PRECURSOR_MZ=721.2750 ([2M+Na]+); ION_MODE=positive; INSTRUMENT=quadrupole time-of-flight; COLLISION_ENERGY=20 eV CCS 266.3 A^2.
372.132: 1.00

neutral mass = 349.1426
formula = C20H19N3O3
precursor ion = C40H38N6NaO6+
fragments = 372.132 C20H19N3NaO3+
